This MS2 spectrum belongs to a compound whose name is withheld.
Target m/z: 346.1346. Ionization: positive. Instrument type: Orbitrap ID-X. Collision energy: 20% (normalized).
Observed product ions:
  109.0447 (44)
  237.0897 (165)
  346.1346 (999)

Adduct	[M+H]+
Precursor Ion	C21H17FN3O+
Fragments	237.0897 C14H11N3O+, 109.0447 C7H6F+
Formula	C21H16FN3O
Smiles	c1cc(OCc2ccc(F)cc2)cc(-c2[nH]ncc2-c2ccncc2)c1
Name	LolCDE-IN-1
